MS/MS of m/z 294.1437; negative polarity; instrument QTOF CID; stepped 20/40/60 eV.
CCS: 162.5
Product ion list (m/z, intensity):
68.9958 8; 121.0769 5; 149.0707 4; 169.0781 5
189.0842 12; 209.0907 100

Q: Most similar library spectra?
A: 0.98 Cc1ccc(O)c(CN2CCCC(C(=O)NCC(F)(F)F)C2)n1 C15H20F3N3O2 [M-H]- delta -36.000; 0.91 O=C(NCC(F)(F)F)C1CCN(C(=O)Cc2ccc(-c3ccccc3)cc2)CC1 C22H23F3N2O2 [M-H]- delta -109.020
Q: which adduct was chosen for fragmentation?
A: [M-H]-
Q: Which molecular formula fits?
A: C12H20F3N3O2
Q: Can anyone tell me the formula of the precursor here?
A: C12H19F3N3O2-
Q: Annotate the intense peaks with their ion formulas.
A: 209.0907 C8H12F3N2O-, 189.0842 C8H11F2N2O-, 169.0781 C8H10FN2O-, 121.0769 C7H9N2-, 68.9958 CF3-
Q: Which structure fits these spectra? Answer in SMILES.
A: CC(C)NC(=O)N1CCCC(C(=O)NCC(F)(F)F)C1
